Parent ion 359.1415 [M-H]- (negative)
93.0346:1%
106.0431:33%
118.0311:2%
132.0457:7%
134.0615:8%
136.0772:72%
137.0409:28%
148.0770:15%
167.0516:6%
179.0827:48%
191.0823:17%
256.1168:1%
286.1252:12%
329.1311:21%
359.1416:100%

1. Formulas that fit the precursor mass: C19H21FN2O4 (+0.7 ppm), C12H29N2O6PS (+1.1 ppm), C15H30Cl2O5 (+4.9 ppm), C17H26F2N2S2 (-4.9 ppm), C18H24F3O2P (+6.0 ppm); 86 CHNOPSFCl formulas within 10 ppm
2. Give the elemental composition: C19H21FN2O4
3. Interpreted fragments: 329.1311 C18H18FN2O3-; 191.0823 C10H11N2O2-; 179.0827 C9H11N2O2-; 137.0409 C8H6FO-; 136.0772 C8H10NO-
4. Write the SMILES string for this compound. CN(Cc1cccc(O)c1)C(=O)NCCc1cc(F)cc2c1OCOC2
5. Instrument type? Bruker timsTOF Pro 2
6. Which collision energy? stepped 20/40/60 eV
7. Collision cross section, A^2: 174.9
